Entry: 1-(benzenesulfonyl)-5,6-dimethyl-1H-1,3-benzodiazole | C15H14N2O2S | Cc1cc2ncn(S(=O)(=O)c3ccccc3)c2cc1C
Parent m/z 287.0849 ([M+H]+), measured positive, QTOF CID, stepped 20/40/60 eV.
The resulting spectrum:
dominant: m/z 77.039 [C6H5+] / 131.061 [C8H7N2+] / 145.076 [C9H9N2+] / 146.084 [C9H10N2+] / 287.085 [C15H15N2O2S+]
intermediate: m/z 141.001 [C6H5O2S+]
minor: m/z 104.050 / 118.065
